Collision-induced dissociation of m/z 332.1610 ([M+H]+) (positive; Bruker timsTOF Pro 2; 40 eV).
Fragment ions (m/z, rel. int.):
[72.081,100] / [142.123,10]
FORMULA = C17H21N3O4
GROUPS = tertiary amine, benzene ring
SMILES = CCN(Cc1nc(-c2ccc3c(c2)OCO3)no1)CC1CCOC1
